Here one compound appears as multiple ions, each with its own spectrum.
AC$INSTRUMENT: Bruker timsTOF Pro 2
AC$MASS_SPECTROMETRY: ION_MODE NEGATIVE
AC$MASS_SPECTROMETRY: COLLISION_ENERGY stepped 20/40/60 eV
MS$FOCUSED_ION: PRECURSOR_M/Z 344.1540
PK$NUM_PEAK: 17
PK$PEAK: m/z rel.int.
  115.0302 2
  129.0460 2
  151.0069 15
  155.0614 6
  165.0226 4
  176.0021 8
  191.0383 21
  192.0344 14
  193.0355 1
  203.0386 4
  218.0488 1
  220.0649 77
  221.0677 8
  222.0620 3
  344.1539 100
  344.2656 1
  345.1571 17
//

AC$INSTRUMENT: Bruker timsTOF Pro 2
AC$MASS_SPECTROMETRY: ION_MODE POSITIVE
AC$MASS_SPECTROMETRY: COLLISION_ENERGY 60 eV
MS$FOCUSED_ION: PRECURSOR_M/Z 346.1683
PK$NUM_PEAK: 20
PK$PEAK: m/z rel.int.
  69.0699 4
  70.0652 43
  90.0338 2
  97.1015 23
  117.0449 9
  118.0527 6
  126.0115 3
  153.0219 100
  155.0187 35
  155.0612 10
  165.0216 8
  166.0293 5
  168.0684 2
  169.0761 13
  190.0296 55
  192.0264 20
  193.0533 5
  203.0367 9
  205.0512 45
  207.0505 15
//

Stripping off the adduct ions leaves 345.1613 from 344.1540 as [M-H]-; 345.1610 from 346.1683 as [M+H]+.
Question: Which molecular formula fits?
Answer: C19H24ClN3O
Question: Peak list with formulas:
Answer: from the [M-H]- precursor, 220.0649 C11H11ClN3-; 192.0344 C9H7ClN3-; 191.0383 C10H8ClN2-; 176.0021 C8H3ClN3-; 151.0069 C7H4ClN2-
Question: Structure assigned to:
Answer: 5-chloro-2-[1-(3-methylcyclohexanecarbonyl)pyrrolidin-2-yl]-1H-1,3-benzodiazole
Question: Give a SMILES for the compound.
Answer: CC1CCCC(C(=O)N2CCCC2c2nc3cc(Cl)ccc3[nH]2)C1
